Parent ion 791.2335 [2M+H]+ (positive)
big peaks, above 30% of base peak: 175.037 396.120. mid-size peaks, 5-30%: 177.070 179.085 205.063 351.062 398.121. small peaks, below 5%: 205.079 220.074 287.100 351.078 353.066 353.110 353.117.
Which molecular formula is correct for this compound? C15H20F3N3O4S
Give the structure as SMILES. CCNS(=O)(=O)C1CCN(C(=O)NCc2ccc(OC(F)(F)F)cc2)C1
Substance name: 3-(ethylsulfamoyl)-N-{[4-(trifluoromethoxy)phenyl]methyl}pyrrolidine-1-carboxamide
Instrument: Bruker timsTOF Pro 2
CE: 40 eV
Collision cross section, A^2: 260.8
